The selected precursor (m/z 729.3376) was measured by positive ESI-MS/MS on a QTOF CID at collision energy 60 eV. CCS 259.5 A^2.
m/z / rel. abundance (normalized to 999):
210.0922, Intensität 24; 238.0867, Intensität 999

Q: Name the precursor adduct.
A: [2M+H]+
Q: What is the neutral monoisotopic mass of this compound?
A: 364.1648
Q: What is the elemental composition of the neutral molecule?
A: C19H20N6O2
Q: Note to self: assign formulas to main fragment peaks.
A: 238.0867 C15H12NO2+
Q: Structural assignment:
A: c1ccc(C(=O)Nc2cc(C(=O)NC(C)c3nnnn3C)ccc2C)cc1
